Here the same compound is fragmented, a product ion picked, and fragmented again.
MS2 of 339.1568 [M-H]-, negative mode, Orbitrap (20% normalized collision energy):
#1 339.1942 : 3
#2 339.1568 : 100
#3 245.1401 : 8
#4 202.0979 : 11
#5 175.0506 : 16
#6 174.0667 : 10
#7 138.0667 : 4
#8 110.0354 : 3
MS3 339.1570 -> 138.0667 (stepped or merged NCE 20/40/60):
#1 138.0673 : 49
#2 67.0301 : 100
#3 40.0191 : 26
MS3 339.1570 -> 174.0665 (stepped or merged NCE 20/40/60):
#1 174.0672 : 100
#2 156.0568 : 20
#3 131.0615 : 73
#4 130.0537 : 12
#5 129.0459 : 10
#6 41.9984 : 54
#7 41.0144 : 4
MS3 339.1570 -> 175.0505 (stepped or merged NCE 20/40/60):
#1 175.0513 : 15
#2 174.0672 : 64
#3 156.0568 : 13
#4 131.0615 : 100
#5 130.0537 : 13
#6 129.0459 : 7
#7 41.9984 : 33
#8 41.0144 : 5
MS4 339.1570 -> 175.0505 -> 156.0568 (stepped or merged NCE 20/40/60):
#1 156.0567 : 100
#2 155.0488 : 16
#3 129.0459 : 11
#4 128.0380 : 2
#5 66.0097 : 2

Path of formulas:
C17H19N6O2- -(C11H11N3O)-> C6H8N3O-
C17H19N6O2- -(C8H11N3O)-> C9H8N3O-
{"formula": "C17H20N6O2", "smiles": "n1cc2cc(C)cc(C(=O)N(CC)CCNC(=O)c3ccn[nH]3)c2[nH]1"}
